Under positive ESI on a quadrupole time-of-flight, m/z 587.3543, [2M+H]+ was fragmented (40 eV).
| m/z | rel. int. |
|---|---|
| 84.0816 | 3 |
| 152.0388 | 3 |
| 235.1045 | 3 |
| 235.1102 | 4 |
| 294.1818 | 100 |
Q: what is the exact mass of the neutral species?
293.1739
Deduce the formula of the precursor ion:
C30H47N6O6+
Exercise: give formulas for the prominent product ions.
294.1818 C15H24N3O3+; 84.0816 C5H10N+
m/z 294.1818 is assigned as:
C15H24N3O3+
Peaks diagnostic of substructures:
84.0816 = tetrahydropyridinium (piperidine type)
Deduce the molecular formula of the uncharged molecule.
C15H23N3O3
In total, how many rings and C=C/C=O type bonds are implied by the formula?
6
Groups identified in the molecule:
amide; methoxy; secondary amine; pyridine; piperidine
SMILES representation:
COc1cc(=O)[nH]cc1C(=O)N1CCCC(NC(C)C)C1
